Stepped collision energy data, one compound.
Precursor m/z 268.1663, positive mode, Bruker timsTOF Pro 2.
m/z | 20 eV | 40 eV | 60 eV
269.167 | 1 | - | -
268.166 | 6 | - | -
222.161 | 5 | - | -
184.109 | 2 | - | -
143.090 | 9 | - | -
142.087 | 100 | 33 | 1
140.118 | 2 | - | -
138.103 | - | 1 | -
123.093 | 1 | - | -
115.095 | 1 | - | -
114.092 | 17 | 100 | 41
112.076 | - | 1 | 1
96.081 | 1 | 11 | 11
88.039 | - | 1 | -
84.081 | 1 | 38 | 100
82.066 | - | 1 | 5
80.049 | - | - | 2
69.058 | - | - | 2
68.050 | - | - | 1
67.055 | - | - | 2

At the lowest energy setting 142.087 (C7H12NO2+) is the base peak; at the highest, 84.081 (C5H10N+) is.
Which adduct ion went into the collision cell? [M+H]+
Main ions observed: 142.087 C7H12NO2+, 114.092 C6H12NO+, 96.081 C6H10N+, 84.081 C5H10N+
Formula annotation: C13H21N3O3
In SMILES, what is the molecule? CCCCc1nc(CN2CCCCC2C(=O)O)no1
